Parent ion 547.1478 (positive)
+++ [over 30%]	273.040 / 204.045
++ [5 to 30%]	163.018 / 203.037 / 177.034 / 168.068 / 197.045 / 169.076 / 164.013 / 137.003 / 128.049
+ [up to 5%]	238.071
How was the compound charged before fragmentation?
[M+H]+
Possible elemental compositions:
C21H24F2N4O11 (-0.8 ppm), C18H37Cl2O12P (+1.0 ppm), C25H22ClF3N6O3 (+2.1 ppm), C24H32Cl2F4O3S (+3.6 ppm); 337 CHNOPSFCl formulas within 5 ppm
Anyone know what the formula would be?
C25H22ClF3N6O3
rdbe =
16
Which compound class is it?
Amino acids, peptides, and analogues
SMILES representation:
Cc1ccn(-c2cc(Cl)ccc2C(Oc2cc(-c3ccc(CC(N)C(=O)O)cc3)nc(N)n2)C(F)(F)F)n1
Identified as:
Telotristat
MS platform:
Orbitrap ID-X, MSn scans merged into one pseudo-MS2
CE:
merged NCE 20/30/40/60
